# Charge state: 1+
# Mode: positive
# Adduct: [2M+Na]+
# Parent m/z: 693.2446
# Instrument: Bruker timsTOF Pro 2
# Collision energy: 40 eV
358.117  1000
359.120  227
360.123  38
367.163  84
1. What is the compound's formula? C19H17N3O3
2. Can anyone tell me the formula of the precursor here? C38H34N6NaO6+
